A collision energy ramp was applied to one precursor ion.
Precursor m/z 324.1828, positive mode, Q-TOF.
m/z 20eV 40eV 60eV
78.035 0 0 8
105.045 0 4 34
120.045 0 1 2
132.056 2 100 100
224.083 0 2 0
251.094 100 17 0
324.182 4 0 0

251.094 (C14H11N4O+) rules the low-energy spectrum, and 132.056 (C7H6N3+) rules the high-energy one.
{"adduct": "[M+H]+", "fragments": "251.094 C14H11N4O+; 132.056 C7H6N3+", "formula": "C18H21N5O", "smiles": "CCN(CC)C(=O)c1ccc(NCc2cnc3ccnn3c2)cc1"}
